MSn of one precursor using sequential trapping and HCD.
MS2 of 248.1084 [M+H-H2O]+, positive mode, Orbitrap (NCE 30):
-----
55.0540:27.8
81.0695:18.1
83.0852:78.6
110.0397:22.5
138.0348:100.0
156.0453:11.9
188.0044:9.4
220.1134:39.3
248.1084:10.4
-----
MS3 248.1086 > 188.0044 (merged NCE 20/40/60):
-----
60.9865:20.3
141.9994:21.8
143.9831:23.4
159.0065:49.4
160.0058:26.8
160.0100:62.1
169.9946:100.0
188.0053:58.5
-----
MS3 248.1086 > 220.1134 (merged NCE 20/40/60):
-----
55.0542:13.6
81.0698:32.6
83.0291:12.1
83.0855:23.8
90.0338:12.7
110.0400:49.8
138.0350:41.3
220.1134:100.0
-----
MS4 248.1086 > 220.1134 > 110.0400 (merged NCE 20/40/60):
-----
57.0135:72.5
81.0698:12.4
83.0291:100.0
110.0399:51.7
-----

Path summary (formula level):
C14H15FNO2+ -(CO)-> C13H15FNO+ -(C7H10O)-> C6H5FN+
{"formula": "C14H16FNO3", "name": "2-[(2-fluorophenyl)carbamoyl]cyclohexane-1-carboxylic acid", "smiles": "O=C(O)C1CCCCC1C(=O)Nc1ccccc1F"}
